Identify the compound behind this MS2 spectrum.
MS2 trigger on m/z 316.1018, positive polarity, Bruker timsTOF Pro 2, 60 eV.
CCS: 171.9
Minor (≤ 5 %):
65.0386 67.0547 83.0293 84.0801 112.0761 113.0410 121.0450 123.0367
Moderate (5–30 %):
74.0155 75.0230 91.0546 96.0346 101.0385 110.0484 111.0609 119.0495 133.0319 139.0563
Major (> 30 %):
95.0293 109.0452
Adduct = [M+H]+
Formula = C14H18FNO4S
Smiles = CC(Oc1cccc(F)c1)C(=O)NCC1CCS(=O)(=O)C1
Name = N-[(1,1-dioxo-1lambda6-thiolan-3-yl)methyl]-2-(3-fluorophenoxy)propanamide
